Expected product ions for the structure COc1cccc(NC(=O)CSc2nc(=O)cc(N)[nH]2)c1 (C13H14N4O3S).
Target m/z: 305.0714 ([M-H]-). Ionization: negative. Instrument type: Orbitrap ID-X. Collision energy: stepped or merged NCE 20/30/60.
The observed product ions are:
57.975 (92) CNS- | 65.998 (160) | 110.035 (31) C4H4N3O- | 132.032 (81) | 141.011 (27) |
142.007 (90) C4H4N3OS- | 147.056 (392) | 156.023 (67) C5H6N3OS- | 215.057 (25) | 231.088 (999) |
305.071 (91) C13H13N4O3S-
